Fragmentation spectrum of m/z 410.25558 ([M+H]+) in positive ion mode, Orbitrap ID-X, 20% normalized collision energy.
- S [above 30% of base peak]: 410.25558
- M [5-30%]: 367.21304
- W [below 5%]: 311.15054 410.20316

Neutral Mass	409.2478
Formula	C23H31N5O2
Smiles	CC(C)CN1CCN(C(=O)c2cc3c(=O)n(CC(C)C)c4ccccc4n3n2)CC1
Name	5-(2-METHYLPROPYL)-2-[4-(2-METHYLPROPYL)PIPERAZINE-1-CARBONYL]-4H,5H-PYRAZOLO[1,5-A]QUINOXALIN-4-ONE
